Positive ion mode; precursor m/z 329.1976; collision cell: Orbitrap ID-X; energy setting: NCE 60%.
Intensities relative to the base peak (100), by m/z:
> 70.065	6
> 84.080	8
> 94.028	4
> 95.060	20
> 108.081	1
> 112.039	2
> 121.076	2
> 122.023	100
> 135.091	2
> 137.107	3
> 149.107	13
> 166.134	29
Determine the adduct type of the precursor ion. [M+H]+
Best-fit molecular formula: C18H24N4O2
Proposed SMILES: CC(C)Oc1ccc(C(=O)N2CCCC(c3cnn(C)c3)C2)cn1
